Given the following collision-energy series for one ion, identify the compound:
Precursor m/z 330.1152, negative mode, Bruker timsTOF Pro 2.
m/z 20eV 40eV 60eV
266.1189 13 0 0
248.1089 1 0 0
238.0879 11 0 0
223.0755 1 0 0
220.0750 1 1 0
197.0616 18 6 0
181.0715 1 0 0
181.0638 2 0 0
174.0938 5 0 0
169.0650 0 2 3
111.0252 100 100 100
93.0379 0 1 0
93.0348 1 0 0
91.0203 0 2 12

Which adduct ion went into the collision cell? [M-H]-. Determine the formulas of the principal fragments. 266.1189 C17H16NO2-, 238.0879 C15H12NO2-, 197.0616 C10H10FO3-, 111.0252 C6H4FO-. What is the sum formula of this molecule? C18H18FNO4. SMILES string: O=C(O)C1c2ccccc2OCCN1CCOc1ccccc1F.
